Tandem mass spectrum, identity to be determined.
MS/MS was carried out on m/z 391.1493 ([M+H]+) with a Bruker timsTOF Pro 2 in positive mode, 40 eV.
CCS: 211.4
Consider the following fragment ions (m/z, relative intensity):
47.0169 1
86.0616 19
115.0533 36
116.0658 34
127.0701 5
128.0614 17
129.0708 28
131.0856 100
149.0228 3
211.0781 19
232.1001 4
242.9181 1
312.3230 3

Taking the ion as [M+H]+, the neutral mass is 391.1493 - 1.0073 = 390.1420 Da.
136 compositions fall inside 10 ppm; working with C20H23FN2O3S (+1.7 ppm; RDBE 10).
Fragment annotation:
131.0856 C10H11+, loss of C10H13FN2O3S
128.0614 C10H8+, loss of C10H16FN2O3S
115.0533 C9H7+, loss of C11H17FN2O3S
86.0616 C4H8NO+, loss of C16H16FNO2S
The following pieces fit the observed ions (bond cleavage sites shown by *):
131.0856 *Cc1ccccc1C1CC1
115.0533 *c1ccccc1C1CC1
86.0616 *N1CCOCC1
The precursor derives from N-[(2-cyclopropylphenyl)methyl]-4-fluoro-3-(morpholine-4-sulfonyl)aniline (C20H23FN2O3S), SMILES O=S(=O)(c1cc(NCc2ccccc2C2CC2)ccc1F)N1CCOCC1.
